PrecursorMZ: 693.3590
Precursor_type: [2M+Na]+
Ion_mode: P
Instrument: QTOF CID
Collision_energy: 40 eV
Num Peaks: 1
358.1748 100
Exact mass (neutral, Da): 335.1845
Predicted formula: C17H25N3O4
